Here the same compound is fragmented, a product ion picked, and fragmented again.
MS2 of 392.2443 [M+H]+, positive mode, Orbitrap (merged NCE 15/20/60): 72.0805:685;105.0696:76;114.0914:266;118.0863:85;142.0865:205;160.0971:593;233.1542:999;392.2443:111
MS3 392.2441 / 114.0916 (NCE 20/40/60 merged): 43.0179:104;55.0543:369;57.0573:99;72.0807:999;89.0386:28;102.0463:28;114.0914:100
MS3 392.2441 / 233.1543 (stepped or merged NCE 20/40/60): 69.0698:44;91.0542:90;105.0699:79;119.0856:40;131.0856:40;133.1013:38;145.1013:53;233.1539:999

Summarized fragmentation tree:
C22H34NO5+, minus C16H22O4 gives C6H12NO+
C22H34NO5+, minus C7H13NO3 gives C15H21O2+
formula: C22H33NO5
smiles: CC(=O)NC(C(=O)OC1CCC(C)(C)C2CC=C3C(=O)OCC3C12C)C(C)C
name: Berkedrimane A
